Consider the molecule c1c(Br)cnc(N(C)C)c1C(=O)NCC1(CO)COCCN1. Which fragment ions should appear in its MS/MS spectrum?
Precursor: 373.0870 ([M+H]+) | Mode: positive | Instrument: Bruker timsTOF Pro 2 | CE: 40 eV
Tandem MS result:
mz: [100.0769, 112.0769, 119.0612, 130.0864, 169.9598, 198.9871, 226.9821, 355.0772]
rel: [9, 10, 4, 5, 4, 11, 100, 6]
